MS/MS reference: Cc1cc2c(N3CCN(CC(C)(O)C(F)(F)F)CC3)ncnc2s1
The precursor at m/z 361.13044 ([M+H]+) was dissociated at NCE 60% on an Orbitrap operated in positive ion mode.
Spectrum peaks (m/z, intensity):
idx	M/Z	I	label
1	44.04954	16	C2H6N+
2	70.06513	3	C4H8N+
3	74.04002	2
4	124.02167	4
5	149.01686	29	C7H5N2S+
6	151.03249	5	C7H7N2S+
7	152.06817	3	C6H9F3N+
8	165.04824	8
9	170.07903	2	C6H11F3NO+
10	178.04335	3	C8H8N3S+
11	190.04337	4	C9H8N3S+
12	192.05909	100	C9H10N3S+
13	218.07494	23	C11H12N3S+
